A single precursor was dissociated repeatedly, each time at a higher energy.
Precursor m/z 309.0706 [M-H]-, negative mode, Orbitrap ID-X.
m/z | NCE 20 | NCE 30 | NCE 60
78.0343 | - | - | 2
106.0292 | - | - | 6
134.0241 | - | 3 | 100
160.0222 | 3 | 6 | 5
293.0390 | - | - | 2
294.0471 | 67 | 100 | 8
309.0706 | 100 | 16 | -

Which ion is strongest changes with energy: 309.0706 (C17H13N2O2S-) at the low end, 134.0241 (C7H4NO2-) at the high end.
Question: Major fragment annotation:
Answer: 294.0471 C16H10N2O2S-; 134.0241 C7H4NO2-
Question: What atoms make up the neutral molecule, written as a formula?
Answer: C17H14N2O2S
Question: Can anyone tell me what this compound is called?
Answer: N-(4-METHOXYPHENYL)-6-(THIOPHEN-3-YL)PYRIDINE-3-CARBOXAMIDE
Question: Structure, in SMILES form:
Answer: COc1ccc(NC(=O)c2ccc(-c3ccsc3)nc2)cc1
